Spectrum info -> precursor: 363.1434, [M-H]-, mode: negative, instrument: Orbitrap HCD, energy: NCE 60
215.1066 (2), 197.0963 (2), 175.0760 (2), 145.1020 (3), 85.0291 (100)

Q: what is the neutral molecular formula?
C19H24O7
MS2 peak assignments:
85.0291 C4H5O2-
Compound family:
Lipids and lipid-like molecules > Prenol lipids > Terpene lactones
Give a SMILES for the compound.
C=C(C)C(=O)OC1CC(C)(O)C(=O)CC(O)C(C)=CC2OC(=O)C(=C)C21
